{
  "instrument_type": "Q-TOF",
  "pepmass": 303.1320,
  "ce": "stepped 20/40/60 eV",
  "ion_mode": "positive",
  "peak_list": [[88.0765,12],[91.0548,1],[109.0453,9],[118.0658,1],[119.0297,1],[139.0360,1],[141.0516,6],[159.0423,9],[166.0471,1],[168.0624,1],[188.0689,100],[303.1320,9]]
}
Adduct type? [M+H]+. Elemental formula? C14H17F3N2O2. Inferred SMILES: Cc1ccc(C(F)(F)F)cc1NCC(=O)N1CCOCC1.
